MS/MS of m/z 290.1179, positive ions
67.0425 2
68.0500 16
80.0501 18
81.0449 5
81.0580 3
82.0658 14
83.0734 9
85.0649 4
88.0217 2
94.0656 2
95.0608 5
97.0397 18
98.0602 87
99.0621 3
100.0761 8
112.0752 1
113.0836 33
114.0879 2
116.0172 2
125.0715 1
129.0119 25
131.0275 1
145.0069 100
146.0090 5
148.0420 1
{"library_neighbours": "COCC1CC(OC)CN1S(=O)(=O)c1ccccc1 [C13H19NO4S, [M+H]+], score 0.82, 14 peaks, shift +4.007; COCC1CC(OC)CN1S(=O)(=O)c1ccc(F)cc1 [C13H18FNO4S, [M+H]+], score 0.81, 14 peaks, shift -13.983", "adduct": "[M+H]+", "neutral_mass": "289.1096", "formula": "C11H19N3O4S", "groups": "methoxy; sulfonamide; pyrrolidine; pyrazole", "name": "4-{[(2S,4S)-4-methoxy-2-(methoxymethyl)pyrrolidin-1-yl]sulfonyl}-1-methyl-1H-pyrazole", "smiles": "COCC1CC(OC)CN1S(=O)(=O)c1cnn(C)c1", "instrument": "Bruker timsTOF Pro 2", "collision_energy": "40 eV", "ccs": "157.2"}
